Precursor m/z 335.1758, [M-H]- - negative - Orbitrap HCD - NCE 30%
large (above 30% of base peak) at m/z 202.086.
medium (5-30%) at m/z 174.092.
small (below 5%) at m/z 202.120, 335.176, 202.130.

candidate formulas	C18H28ClF3 (-0.3 ppm), C21H24N2O2 (-2.1 ppm), C15H30Cl2N4 (-5.0 ppm); 17 CHNOPSFCl formulas within 5 ppm
formula	C21H24N2O2
fragments	174.092 C11H12NO-
smiles	Cc1ccc(NC(=O)C2CC(=O)N(c3ccc(C)cc3C)C2)c(C)c1
